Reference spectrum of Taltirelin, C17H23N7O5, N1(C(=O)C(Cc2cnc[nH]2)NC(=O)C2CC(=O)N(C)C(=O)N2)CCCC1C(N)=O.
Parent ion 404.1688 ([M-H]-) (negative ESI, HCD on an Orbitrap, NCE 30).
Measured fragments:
[41.9980, 7] [CNO-]
[67.0296, 3] [C3H3N2-]
[108.0561, 31] [C5H6N3-]
[113.0714, 32] [C5H9N2O-]
[134.0352, 4]
[135.0668, 85]
[136.0508, 59]
[167.0452, 7]
[178.0613, 5] [C8H8N3O2-]
[179.0565, 79]
[203.0928, 12]
[232.1192, 20]
[233.1033, 16] [C11H13N4O2-]
[246.0984, 6]
[247.0824, 12]
[250.1297, 100] [C11H16N5O2-]
